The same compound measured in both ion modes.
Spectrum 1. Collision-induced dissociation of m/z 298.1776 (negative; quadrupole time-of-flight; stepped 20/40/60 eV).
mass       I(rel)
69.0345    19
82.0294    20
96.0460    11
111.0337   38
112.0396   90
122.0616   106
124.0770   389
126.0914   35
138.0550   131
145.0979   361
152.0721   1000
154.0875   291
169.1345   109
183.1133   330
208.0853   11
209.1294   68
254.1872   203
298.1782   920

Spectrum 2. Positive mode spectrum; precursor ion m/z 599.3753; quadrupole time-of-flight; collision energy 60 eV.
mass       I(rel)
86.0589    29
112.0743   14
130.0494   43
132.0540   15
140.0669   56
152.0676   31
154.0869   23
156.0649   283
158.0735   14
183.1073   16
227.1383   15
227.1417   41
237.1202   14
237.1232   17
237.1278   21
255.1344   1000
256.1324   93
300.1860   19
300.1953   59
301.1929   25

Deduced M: 299.1849 from 298.1776 as [M-H]-; 299.1840 from 599.3753 as [2M+H]+.
Which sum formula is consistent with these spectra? C14H25N3O4
Key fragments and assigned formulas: from the [M-H]- precursor, 183.1133 C9H15N2O2-, 154.0875 C8H12NO2-, 152.0721 C8H10NO2-, 145.0979 C6H13N2O2-, 124.0770 C7H10NO-
Putative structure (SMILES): CC(C)N1CC(C(=O)N(CCN(C)C)CC(=O)O)CC1=O
